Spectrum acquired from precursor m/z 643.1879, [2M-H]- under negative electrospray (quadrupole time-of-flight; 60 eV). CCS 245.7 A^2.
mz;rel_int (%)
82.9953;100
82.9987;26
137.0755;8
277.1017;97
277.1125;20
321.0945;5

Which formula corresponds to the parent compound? C15H18N2O4S. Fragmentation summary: 277.1017 C14H17N2O2S-, 82.9953 C4H3S-. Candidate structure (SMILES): C(=O)(O)C1(C(=O)N2CCC(NC(=O)c3ccsc3)CC2)CC1.
